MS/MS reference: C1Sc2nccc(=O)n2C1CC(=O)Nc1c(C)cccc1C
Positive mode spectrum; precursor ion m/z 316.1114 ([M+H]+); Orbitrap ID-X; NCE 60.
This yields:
5 to 30% | 144.0807 [C10H10N+]	120.0807 [C8H10N+]	105.0698 [C8H9+]	132.0807 [C9H10N+]	122.0711 [C6H8N3+]	68.0130 [C3H2NO+]	67.0177 [C4H3O+]	146.0963 [C10H12N+]	173.0835 [C11H11NO+]	146.0599 [C9H8NO+]	131.0728 [C9H9N+]	129.0116 [C4H5N2OS+]	80.0493	143.0854	170.0965 [C12H12N+]
over 30% | 108.0443	188.1069 [C12H14NO+]	145.0885 [C10H11N+]	160.1120 [C11H14N+]	167.0273 [C7H7N2OS+]
